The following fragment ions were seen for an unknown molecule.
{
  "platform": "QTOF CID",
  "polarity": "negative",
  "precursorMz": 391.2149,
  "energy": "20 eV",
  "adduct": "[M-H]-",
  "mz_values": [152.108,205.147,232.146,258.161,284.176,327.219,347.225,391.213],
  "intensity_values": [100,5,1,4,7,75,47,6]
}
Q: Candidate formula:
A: C20H29FN4O3
Q: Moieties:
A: carboxylic acid; amide; tertiary amine; pyrrolidine; pyrazole
Q: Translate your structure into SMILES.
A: CN(CC1CC(F)CN1Cc1cnn(C)c1)C(=O)C1(C(=O)O)CC2CCC1C2
